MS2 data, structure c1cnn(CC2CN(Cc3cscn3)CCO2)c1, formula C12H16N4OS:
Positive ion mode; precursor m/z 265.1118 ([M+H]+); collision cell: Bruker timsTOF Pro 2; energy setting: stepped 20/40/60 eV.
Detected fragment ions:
(70.996,0.10)
(81.046,0.03)
(98.006,0.43)
(100.076,0.02)
(107.061,0.13)
(125.071,0.17)
(141.049,0.07)
(197.075,0.16)
(265.113,1.00)
Collision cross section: 152.4
